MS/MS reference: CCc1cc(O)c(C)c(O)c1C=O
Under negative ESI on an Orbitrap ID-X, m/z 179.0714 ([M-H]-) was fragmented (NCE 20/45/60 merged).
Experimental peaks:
179.071, 100 (C10H11O3-) | 55.019, 15 | 105.034, 15 (C7H5O-) | 133.066, 14 (C9H9O-) | 151.076, 11 (C9H11O2-) | 41.003, 6 | 177.055, 6 | 95.050, 5 (C6H7O-)
